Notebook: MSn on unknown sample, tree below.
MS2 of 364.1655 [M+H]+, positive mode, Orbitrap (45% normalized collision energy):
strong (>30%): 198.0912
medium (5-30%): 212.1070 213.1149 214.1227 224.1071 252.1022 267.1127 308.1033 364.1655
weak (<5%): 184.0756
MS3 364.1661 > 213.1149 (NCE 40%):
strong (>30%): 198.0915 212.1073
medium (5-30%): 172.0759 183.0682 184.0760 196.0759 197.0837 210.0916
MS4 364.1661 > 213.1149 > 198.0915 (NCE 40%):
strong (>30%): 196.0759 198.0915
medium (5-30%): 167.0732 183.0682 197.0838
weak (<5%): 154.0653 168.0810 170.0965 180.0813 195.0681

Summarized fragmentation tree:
C21H22N3O3+ -(C7H7N2O2)-> C14H15NO+ -(CH3)-> C13H12NO+
Q: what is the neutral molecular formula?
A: C21H21N3O3
Q: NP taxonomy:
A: Alkaloids; Anthranilic acid alkaloids
Q: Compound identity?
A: Austamide
Q: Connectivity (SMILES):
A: CC1(C)C=CN2C(=O)C3=CCCN3C(=O)C2CC12Nc1ccccc1C2=O
